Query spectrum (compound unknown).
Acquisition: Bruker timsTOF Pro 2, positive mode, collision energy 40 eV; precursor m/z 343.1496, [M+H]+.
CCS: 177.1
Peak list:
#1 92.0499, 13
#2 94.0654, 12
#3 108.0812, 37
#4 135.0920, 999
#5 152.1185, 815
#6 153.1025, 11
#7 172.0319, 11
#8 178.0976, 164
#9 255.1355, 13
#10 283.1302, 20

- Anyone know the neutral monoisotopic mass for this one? 342.1416
- State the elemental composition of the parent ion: C14H18F3N6O+
- Propose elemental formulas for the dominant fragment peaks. 178.0976 C9H12N3O+, 152.1185 C8H14N3+, 135.0920 C8H11N2+
- Calculated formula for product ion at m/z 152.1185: C8H14N3+
- Which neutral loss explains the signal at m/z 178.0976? C5H6F3N3
- Elemental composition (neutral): C14H17F3N6O
- DBE: 8
- Groups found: aniline nitrogen; urea; pyridine; pyrazole; trifluoromethyl
- Which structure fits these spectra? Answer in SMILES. CN(C)c1ccnc(CNC(=O)Nc2cn(C)nc2C(F)(F)F)c1
